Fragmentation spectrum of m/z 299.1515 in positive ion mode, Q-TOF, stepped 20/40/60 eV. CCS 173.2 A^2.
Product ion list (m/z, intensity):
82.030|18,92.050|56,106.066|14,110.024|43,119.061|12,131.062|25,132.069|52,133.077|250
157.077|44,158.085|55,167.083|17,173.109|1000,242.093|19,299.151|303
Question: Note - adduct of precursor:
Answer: [M+H]+
Question: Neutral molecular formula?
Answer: C16H18N4O2
Question: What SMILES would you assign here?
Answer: Cc1cc(C(=O)NC(C)(C)c2nc3ccccc3n2C)on1
Question: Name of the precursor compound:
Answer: 3-methyl-N-[2-(1-methyl-1H-1,3-benzodiazol-2-yl)propan-2-yl]-1,2-oxazole-5-carboxamide
